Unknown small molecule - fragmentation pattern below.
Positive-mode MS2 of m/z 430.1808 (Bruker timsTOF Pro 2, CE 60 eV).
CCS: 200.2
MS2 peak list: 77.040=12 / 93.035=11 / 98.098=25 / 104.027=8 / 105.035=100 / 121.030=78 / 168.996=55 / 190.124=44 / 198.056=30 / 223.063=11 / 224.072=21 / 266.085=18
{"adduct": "[M+H]+", "formula": "C22H27N3O4S", "smiles": "c1cc(C(=O)N(C)C)ccc1NC(=O)c1cccc(S(=O)(=O)N2CCCCCC2)c1"}
